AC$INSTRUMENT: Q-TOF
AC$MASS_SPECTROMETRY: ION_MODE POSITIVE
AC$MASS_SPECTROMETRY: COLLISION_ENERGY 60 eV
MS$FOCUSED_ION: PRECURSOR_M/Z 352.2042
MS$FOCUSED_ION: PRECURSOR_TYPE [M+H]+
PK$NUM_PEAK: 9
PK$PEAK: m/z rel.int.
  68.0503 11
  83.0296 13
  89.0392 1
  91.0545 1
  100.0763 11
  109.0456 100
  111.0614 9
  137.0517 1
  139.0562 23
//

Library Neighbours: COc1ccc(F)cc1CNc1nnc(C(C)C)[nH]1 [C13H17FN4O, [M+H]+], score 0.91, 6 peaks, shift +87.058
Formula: C18H26FN3O3
Fragments: 139.0562 C8H8FO+; 111.0614 C7H8F+; 109.0456 C7H6F+; 100.0763 C5H10NO+; 83.0296 C5H4F+; 68.0503 C4H6N+
Diagnostic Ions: 109.0456 = fluorobenzyl
Smiles: COc1ccc(F)cc1CN1CCN(C(=O)C2CC(OC)CN2)CC1
